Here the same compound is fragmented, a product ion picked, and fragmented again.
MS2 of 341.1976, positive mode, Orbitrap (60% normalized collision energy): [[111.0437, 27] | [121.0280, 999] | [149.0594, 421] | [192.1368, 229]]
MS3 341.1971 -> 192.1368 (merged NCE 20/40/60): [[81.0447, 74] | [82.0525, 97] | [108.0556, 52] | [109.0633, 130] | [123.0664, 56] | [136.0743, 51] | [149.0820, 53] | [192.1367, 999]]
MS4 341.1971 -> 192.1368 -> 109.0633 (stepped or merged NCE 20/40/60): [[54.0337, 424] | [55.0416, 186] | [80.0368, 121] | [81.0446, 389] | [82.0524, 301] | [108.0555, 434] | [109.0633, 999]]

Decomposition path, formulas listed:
C19H25N4O2+ -(C9H9O2)-> C10H16N4+ -(C5H9N)-> C5H7N3+
- By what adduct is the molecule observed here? [M+H]+
- Formula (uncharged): C19H24N4O2
- Give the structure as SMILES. CCOc1ccc(C(=O)NCc2ccnc(N3CCCCC3)n2)cc1
